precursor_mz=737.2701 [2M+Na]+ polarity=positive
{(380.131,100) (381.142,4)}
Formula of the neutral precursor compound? C15H18F3N5O2. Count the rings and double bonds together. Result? 8. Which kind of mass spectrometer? Bruker timsTOF Pro 2. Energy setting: 20/40/60 eV combined. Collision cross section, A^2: 256.9.
